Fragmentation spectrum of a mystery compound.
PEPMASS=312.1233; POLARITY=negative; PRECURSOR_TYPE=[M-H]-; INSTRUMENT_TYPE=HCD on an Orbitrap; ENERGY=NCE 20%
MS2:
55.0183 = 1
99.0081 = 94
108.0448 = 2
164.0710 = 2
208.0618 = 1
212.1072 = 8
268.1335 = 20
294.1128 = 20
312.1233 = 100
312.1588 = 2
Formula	C18H19NO4
Smiles	c1c(NC(=O)CCC(=O)O)cccc1OCCc1ccccc1
